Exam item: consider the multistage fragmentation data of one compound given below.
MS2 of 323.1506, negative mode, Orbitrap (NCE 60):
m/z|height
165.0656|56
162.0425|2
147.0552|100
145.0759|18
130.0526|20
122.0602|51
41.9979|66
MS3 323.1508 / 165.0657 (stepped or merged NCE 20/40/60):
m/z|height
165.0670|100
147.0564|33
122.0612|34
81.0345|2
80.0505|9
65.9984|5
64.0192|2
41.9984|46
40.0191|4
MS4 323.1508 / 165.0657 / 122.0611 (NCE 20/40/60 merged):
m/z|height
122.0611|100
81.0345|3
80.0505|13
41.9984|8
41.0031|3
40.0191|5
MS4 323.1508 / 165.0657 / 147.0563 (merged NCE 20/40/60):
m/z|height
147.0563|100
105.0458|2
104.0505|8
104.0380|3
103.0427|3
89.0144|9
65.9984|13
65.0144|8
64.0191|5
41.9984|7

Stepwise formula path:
C18H19N4O2-, minus C10H10N2 gives C8H9N2O2-, minus CHNO gives C7H8NO-
C18H19N4O2-, minus C10H10N2 gives C8H9N2O2-, minus H2O gives C8H7N2O-
Q: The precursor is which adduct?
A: [M-H]-
Q: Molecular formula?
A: C18H20N4O2
Q: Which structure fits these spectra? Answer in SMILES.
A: Cc1cc(C)c(C(=O)NCCc2nc3ccccc3n2C)c(=O)[nH]1
